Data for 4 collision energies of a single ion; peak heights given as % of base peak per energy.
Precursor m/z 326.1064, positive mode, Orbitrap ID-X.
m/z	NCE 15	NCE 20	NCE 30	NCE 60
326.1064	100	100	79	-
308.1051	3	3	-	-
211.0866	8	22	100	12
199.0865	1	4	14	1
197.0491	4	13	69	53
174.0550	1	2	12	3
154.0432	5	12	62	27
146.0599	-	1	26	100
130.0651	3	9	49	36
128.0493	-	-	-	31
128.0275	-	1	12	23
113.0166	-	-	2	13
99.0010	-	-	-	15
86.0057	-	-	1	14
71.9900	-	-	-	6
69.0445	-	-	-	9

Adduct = [M+H]+
Formula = C16H15N5OS
Smiles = Cc1nnc(N2CC(NC(=O)c3ccc4ccccc4n3)C2)s1
